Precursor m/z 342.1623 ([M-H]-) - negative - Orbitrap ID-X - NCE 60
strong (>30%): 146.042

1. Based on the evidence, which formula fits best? C19H22FN3O2
2. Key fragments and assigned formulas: 146.042 C9H5FN-
3. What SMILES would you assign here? O=C(NCC1CCN1C1CCOCC1)c1cc(F)c2ncccc2c1
